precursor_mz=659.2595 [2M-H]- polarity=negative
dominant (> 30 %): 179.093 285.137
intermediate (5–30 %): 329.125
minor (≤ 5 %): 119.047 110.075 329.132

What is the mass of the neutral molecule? 330.1328
Anyone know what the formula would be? C16H18N4O4
Key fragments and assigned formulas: 329.125 C16H17N4O4-; 285.137 C15H17N4O2-; 179.093 C8H11N4O-
Elucidated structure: CCn1nc(C)c(C(=O)N2CCOc3ccccc3C2C(=O)O)n1
Instrument: Bruker timsTOF Pro 2
Energy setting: 20/40/60 eV combined
CCS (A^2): 243.4
